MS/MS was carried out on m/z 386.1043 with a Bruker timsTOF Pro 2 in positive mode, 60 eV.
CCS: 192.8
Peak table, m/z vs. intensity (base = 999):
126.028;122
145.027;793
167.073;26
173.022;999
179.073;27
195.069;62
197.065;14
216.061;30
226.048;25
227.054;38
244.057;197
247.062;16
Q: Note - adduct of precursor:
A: [M+H]+
Q: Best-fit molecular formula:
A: C18H18F3NO3S
Q: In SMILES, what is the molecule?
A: CC(C)N(C(=O)c1cccc(C(F)(F)F)c1)c1ccc(S(C)(=O)=O)cc1
